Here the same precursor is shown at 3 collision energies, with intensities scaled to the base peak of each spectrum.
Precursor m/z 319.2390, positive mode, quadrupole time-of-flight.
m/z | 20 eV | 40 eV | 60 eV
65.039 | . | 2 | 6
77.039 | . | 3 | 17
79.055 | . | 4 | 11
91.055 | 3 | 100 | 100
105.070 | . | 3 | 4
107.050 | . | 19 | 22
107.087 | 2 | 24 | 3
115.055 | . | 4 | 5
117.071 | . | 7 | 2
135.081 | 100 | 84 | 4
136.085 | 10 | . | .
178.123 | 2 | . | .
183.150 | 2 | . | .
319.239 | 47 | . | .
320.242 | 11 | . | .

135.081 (C9H11O+) rules the low-energy spectrum, and 91.055 (C7H7+) rules the high-energy one.
Question: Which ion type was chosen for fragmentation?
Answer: [M+H]+
Question: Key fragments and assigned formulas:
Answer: 135.081 C9H11O+; 107.087 C8H11+; 107.050 C7H7O+; 91.055 C7H7+; 79.055 C6H7+; 77.039 C6H5+
Question: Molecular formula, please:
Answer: C19H30N2O2
Question: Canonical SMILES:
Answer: CCOc1ccccc1CN(C)CC(=O)NCC1CCCCC1
